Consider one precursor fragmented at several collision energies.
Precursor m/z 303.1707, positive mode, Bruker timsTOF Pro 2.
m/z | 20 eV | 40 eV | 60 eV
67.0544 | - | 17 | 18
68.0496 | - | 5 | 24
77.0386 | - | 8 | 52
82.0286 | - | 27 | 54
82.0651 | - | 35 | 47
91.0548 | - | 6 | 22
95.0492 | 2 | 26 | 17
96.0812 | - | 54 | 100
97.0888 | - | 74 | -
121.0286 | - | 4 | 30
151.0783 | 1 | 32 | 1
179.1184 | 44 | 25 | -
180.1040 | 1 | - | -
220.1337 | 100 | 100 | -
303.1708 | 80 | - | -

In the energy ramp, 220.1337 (C13H18NO2+) starts as the base peak and 96.0812 (C6H10N+) ends as it.
ADDUCT: [M+H]+
FORMULA: C17H22N2O3
SMILES: COc1ccccc1OCCN1CCCC1c1cc(C)no1
